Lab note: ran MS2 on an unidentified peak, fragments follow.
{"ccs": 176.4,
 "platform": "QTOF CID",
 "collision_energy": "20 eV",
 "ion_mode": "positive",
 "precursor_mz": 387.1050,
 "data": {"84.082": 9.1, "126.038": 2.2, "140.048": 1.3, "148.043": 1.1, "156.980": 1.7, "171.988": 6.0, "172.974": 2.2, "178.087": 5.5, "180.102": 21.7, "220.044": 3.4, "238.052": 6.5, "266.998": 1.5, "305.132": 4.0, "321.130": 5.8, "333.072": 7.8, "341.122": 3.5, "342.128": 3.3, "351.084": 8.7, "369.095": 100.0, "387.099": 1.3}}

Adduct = [M+H]+
Neutral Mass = 386.0970
Fragments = 369.095 C16H21N2O4S2+, 351.084 C16H19N2O3S2+, 220.044 C11H10NO2S+, 171.988 C6H6NOS2+, 84.082 C5H10N+
Formula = C16H22N2O5S2
Rdbe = 7
Smiles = O=C(O)C1CC1C(=O)NCCc1ccc(S(=O)(=O)N2CCCCC2)s1
